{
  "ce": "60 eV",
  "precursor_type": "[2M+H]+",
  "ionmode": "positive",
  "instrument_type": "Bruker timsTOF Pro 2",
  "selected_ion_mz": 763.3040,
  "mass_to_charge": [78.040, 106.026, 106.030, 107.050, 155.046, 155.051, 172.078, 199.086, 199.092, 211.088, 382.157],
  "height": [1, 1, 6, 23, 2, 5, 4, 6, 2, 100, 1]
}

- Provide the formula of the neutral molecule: C24H19N3O2
- Exercise: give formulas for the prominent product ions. 211.088 C13H11N2O+, 199.086 C12H11N2O+, 106.030 C6H4NO+
- Which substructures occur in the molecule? amide, benzene ring, pyridine
- Elucidated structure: c1cc(CNC(=O)c2cccc3ccccc23)ccc1NC(=O)c1ccncc1
